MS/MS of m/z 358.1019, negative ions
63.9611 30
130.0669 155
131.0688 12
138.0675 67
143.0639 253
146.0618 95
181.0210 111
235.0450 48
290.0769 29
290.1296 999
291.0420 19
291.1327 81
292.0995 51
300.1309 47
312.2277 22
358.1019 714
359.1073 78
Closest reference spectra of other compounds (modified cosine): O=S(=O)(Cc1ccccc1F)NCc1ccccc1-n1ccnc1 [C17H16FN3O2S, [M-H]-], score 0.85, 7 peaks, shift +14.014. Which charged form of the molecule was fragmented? [M-H]-. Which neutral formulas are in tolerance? C10H22FN5O4S2 (-1.5 ppm), C18H18FN3O2S (-3.3 ppm), C12H17F4N3O5 (-3.5 ppm); 92 CHNOPSFCl formulas within 10 ppm. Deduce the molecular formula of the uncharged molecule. C18H18FN3O2S. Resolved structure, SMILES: Cc1ccc(CS(=O)(=O)NCc2ccccc2-n2ccnc2)c(F)c1. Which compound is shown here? 1-(2-fluoro-4-methylphenyl)-N-{[2-(1H-imidazol-1-yl)phenyl]methyl}methanesulfonamide. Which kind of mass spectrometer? Bruker timsTOF Pro 2. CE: 20 eV. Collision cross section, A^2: 187.8.
